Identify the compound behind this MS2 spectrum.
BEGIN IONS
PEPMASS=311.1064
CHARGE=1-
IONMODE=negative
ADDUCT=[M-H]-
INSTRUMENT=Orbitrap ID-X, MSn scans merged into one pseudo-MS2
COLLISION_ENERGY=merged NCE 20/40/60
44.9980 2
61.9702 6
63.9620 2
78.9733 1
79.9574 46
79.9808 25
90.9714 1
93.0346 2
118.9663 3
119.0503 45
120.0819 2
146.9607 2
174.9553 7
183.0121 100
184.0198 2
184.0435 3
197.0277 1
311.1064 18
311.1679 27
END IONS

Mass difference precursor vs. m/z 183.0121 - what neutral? C6H12N2O. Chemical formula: C14H20N2O4S. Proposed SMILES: Cc1cc(S(N)(=O)=O)cc(C(=O)NCC2CCCO2)c1C.
